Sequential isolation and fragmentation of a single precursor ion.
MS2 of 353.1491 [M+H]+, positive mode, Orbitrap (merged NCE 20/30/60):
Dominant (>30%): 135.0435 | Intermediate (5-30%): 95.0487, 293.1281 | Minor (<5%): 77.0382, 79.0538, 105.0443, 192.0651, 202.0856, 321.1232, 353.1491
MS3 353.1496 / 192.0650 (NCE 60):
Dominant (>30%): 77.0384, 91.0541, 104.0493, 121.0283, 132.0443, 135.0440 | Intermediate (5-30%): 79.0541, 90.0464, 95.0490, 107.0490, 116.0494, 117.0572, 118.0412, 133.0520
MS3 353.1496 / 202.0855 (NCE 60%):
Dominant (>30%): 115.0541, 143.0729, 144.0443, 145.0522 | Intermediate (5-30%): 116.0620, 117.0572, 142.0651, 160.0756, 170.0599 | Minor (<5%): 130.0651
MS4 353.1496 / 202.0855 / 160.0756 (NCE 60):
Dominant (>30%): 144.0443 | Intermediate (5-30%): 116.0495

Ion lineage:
C20H21N2O4+, minus C10H11NO gives C10H10NO3+
C20H21N2O4+, minus C8H9NO2 gives C12H12NO2+, minus C2H2O gives C10H10NO+
FORMULA: C20H20N2O4
SMILES: COC(=O)C(Cc1c[nH]c2ccccc12)NC(=O)c1ccccc1OC
